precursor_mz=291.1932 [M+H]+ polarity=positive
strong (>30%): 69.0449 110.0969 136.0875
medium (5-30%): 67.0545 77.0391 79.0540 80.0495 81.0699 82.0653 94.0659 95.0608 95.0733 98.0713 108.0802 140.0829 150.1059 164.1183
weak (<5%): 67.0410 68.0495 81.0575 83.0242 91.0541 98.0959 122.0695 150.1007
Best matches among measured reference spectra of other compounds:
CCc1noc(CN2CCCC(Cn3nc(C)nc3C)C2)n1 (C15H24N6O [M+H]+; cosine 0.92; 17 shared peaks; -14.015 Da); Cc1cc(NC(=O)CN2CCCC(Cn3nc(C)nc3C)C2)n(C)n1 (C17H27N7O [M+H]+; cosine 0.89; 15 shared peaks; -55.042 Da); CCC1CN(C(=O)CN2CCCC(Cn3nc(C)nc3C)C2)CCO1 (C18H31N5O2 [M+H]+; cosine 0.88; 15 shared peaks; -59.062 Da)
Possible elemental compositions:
C16H25F3O (+0.6 ppm), C14H22N6O (+1.4 ppm), C13H27ClN4O (-4.9 ppm), C13H26N2O5 (+6.0 ppm), C16H31ClS (+8.4 ppm); 12 CHNOPSFCl formulas within 10 ppm
MolecularFormula:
C14H22N6O
What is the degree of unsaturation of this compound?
7
Functional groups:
tertiary amine; piperidine
Connectivity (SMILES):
Cc1noc(CN2CCCC(Cn3nc(C)nc3C)C2)n1
Instrument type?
Bruker timsTOF Pro 2
Which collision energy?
60 eV
Collision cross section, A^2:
161.6
